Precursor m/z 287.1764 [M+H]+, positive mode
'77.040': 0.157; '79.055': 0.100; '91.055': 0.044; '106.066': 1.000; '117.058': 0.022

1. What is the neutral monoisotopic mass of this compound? 286.1681
2. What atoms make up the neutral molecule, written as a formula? C17H22N2O2
3. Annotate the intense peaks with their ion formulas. 106.066 C7H8N+, 79.055 C6H7+, 77.040 C6H5+
4. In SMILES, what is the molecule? C=C(C)CC(C)C(=O)N1Cc2ccccc2NC(=O)C1C
5. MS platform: Bruker timsTOF Pro 2
6. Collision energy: 60 eV
